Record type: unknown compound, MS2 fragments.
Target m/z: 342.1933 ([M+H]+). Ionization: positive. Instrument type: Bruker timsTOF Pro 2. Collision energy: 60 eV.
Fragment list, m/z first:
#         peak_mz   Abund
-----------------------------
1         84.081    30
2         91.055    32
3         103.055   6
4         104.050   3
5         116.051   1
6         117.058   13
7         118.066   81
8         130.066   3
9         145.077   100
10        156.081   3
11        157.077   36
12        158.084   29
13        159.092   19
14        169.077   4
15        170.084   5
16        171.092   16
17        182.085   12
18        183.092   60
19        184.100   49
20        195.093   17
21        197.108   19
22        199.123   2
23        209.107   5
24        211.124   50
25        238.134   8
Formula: C18H23N5O2
Smiles: CNC(=O)NCC(=O)N1CCCCC1c1nc(-c2ccccc2)c[nH]1
